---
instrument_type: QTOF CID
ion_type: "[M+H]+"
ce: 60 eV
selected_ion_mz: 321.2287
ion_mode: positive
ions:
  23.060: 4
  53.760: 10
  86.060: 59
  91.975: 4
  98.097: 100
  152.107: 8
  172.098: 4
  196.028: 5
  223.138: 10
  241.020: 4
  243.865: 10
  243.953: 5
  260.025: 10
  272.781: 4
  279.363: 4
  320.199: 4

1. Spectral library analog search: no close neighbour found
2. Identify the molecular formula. C17H28N4O2
3. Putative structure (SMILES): COC1CCN(C2CCCC2N(C)C(=O)CCn2cccn2)C1
